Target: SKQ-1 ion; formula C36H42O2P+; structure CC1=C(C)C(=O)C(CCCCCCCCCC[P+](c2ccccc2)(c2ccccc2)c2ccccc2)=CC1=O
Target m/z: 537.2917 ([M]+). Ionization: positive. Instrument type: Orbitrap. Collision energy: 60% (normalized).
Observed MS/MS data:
<peaks>
108.012|8
151.075|10 "C9H11O2+"
183.036|14 "C12H8P+"
185.052|18 "C12H10P+"
186.059|6 "C12H11P+"
199.067|31 "C13H12P+"
261.082|10 "C18H14P+"
262.090|100 "C18H15P+"
263.098|29 "C18H16P+"
275.099|50 "C19H16P+"
289.115|59 "C20H18P+"
331.161|7 "C23H24P+"
345.177|13 "C24H26P+"
359.192|9 "C25H28P+"
387.223|13 "C27H32P+"
537.291|19 "C36H42O2P+"
</peaks>
